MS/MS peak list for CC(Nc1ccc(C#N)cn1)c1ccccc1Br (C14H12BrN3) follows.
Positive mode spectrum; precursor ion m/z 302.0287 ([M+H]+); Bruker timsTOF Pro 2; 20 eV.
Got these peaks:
**MODERATE (5-30%)** 302.029 [C14H13BrN3+] / 146.071 [C8H8N3+] / 104.062 [C8H8+]
**INTENSE (above 30% of base peak)** 182.981 [C8H8Br+] / 120.056 [C6H6N3+]
CCS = 160.1
